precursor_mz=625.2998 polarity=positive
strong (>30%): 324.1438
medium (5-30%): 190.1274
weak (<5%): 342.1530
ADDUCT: [2M+Na]+
NEUTRAL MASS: 301.1539
FORMULA: C15H19N5O2
FRAGMENTS: 324.1438 C15H19N5NaO2+
SMILES: O=C(NCc1n[nH]c(=O)[nH]1)c1ccc(N2CCCCC2)cc1
INSTRUMENT: Bruker timsTOF Pro 2
COLLISION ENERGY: stepped 20/40/60 eV
